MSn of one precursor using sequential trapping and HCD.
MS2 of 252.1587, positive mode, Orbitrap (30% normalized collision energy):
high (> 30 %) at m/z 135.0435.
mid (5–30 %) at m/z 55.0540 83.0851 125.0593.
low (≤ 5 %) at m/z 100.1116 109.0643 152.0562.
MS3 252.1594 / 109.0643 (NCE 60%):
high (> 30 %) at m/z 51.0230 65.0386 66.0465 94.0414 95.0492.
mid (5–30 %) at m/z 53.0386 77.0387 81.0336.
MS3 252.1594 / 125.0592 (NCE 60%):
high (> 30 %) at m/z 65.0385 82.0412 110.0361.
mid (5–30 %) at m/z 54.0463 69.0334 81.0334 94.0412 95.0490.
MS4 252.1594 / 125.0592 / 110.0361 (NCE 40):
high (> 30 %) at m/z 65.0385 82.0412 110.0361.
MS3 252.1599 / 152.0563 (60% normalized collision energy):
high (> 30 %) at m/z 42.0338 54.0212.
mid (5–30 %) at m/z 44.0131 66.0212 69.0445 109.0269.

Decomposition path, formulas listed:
C14H22NO3+, minus C7H13NO2 gives C7H9O+
C14H22NO3+, minus C7H13NO gives C7H9O2+, minus CH3 gives C6H6O2+
{"adduct": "[M+H]+", "formula": "C14H21NO3", "smiles": "COc1cccc(C(=O)NC(CO)CC(C)C)c1"}
